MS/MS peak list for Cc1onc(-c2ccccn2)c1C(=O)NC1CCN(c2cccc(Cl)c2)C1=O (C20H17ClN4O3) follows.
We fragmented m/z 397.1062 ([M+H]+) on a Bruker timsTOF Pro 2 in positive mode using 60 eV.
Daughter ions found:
<p m="78.035" h="89"/> C5H4N+
<p m="90.035" h="7"/> C6H4N+
<p m="117.046" h="53"/>
<p m="130.066" h="7"/> C9H8N+
<p m="140.027" h="10"/> C7H7ClN+
<p m="145.040" h="100"/> C8H5N2O+
<p m="187.051" h="19"/> C10H7N2O2+
